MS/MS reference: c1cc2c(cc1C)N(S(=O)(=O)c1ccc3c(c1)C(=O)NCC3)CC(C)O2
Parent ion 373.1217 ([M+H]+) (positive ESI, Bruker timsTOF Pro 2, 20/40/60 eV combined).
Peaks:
Major | 162.0923	134.0608
Moderate | 373.1222	147.0688	134.0971
Minor | 309.1600	146.0604	145.0655	135.0809	121.0655	117.0701	107.0494	91.0547	77.0387
